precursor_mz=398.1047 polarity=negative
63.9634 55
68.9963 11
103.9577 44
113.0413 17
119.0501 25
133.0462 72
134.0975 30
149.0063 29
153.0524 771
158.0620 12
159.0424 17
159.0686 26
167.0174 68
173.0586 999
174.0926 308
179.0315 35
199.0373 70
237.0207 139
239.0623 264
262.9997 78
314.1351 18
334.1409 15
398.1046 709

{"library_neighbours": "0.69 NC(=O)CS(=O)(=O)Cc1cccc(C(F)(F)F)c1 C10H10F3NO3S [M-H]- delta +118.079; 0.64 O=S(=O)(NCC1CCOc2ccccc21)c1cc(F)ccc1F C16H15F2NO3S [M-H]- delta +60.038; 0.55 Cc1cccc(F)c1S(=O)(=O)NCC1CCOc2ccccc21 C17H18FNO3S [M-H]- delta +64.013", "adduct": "[M-H]-", "formula": "C19H20F3NO3S", "groups": "amide; sulfone; benzene ring; trifluoromethyl", "smiles": "O=S(=O)(CC(=O)Nc1cccc(C(C)C)c1)Cc1ccccc1C(F)(F)F", "instrument": "Bruker timsTOF Pro 2", "collision_energy": "20/40/60 eV combined", "ccs": "183.8"}
